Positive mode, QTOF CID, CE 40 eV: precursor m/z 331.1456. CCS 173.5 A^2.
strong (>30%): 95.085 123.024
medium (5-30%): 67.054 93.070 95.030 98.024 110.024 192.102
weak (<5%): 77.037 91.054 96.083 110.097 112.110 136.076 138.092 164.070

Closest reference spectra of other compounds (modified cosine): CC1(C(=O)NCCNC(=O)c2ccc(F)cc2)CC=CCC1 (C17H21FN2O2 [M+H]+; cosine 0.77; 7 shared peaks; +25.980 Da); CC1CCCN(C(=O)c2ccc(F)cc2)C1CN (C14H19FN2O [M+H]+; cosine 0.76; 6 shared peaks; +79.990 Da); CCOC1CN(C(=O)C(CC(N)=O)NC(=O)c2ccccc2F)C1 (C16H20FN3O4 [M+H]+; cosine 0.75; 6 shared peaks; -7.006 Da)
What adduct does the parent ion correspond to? [M+H-NH3]+
Exact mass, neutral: 347.1645
Assigned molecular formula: C18H22FN3O3
Precursor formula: C18H20FN2O3+
Write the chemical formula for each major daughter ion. 192.102 C11H14NO2+, 123.024 C7H4FO+, 110.024 C5H4NO2+, 95.085 C7H11+, 67.054 C5H7+
Putative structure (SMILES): NC(=O)CC(NC(=O)c1ccccc1F)C(=O)N1CCCC2(CC2)C1
